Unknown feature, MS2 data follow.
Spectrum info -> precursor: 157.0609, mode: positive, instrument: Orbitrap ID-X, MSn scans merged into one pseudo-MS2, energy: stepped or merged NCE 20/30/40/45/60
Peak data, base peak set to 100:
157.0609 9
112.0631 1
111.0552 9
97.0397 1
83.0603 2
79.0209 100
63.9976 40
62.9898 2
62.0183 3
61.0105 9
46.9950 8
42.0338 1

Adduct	[M+H]+
Neutral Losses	CH2O2 (formic acid (or H2O + CO)) to 111.0552
Formula	C6H8N2O3
Smiles	Cn1cncc1C(O)C(=O)O
